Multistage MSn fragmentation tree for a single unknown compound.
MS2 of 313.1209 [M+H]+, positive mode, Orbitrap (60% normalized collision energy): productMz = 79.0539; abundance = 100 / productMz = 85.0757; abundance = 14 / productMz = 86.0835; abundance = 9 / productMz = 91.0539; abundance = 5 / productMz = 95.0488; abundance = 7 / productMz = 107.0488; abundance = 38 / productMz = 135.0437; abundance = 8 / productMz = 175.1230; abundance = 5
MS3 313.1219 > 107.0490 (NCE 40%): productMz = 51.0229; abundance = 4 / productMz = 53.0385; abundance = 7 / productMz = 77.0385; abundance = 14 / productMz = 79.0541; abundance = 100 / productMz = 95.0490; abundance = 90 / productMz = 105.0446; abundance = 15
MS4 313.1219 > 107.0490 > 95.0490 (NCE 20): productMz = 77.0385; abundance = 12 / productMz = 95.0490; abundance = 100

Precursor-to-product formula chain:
C14H21N2O4S+ -(C7H14N2O3S)-> C7H7O+ -(C)-> C6H7O+
Anyone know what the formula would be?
C14H20N2O4S
Can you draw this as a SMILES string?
CCS(=O)(=O)N1CCN(C(C(=O)O)c2ccccc2)CC1
